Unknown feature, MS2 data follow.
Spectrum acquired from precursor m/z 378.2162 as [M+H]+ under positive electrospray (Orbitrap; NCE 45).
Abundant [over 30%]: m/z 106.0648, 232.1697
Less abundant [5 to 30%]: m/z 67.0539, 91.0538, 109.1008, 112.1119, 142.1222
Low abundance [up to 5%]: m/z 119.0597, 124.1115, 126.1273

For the [M+H]+ case the neutral comes to 378.2162 - 1.0073 = 377.2089 Da.
20 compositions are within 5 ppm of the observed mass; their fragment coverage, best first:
C18H27F4N3O -0.3 ppm, 100%
C16H24FN9O +0.4 ppm, 100%
C13H25F2N9O2 -2.7 ppm, 100%
C23H27N3O2 -3.7 ppm, 100%
Rather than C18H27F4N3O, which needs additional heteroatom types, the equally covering C23H27N3O2 is selected (-3.7 ppm, RDBE 12).
Fragment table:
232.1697 C15H22NO+, loss of C8H6N2O
142.1222 C8H16NO+, loss of C15H12N2O
112.1119 C7H14N+, loss of C16H14N2O2
109.1008 C8H13+, loss of C15H15N3O2
106.0648 C7H8N+, loss of C16H20N2O2
91.0538 C7H7+, loss of C16H21N3O2; benzyl/tropylium
67.0539 C5H7+, loss of C18H21N3O2
All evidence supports C23H27N3O2 with the connectivity O=C(NC1CCCCCC1CO)C(c1ccccc1)n1cnc2ccccc21.
